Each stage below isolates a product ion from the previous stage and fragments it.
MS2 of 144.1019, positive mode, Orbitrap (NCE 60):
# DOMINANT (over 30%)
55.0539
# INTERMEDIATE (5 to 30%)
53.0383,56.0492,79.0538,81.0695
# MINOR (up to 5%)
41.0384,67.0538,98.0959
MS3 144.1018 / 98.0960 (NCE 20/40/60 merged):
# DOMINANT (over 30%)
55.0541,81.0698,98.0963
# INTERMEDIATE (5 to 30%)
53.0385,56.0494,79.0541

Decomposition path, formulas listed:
C7H14NO2+, minus CH2O2 gives C6H12N+
Q: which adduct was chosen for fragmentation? [M+H]+
Best-fit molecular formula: C7H13NO2
Structure, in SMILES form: C(N)(CC1CCC1)C(=O)O
